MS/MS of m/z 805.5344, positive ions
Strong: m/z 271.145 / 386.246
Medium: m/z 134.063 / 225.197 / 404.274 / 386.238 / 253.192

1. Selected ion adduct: [2M+H]+
2. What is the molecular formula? C22H34N4O3
3. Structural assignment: c1ccc(C(N)=O)c(NCC(=O)N2CCC(CCN3CC(C)OC(C)C3)CC2)c1
4. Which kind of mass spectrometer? Bruker timsTOF Pro 2
5. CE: 60 eV
6. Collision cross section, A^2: 285.3
